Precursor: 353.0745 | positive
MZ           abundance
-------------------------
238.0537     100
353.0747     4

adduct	[M+H]+
neutral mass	352.0664
candidate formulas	C15H22Cl2O3S (+1.6 ppm), C14H16N4O3S2 (+2.4 ppm), C9H17ClN8OS2 (+4.8 ppm); 139 CHNOPSFCl formulas within 10 ppm
formula	C14H16N4O3S2
fragments	238.0537 C11H12NO3S+
rdbe	9
smiles	Cc1nnc(NC(=O)c2ccc(N3CCCS3(=O)=O)cc2C)s1
instrument	Bruker timsTOF Pro 2
collision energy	20 eV
ccs	187.4
